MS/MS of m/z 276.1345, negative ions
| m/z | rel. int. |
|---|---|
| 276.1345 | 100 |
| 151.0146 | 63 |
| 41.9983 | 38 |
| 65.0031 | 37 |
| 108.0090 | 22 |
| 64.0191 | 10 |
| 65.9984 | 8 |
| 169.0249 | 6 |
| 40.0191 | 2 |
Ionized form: [M-H]-. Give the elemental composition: C14H19N3O3. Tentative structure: CC1(C)CC2CN(C(=O)Cc3cc(=O)[nH]c(=O)[nH]3)CC21. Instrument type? Orbitrap ID-X, MSn scans merged into one pseudo-MS2. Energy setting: stepped or merged NCE 20/40/45/60.
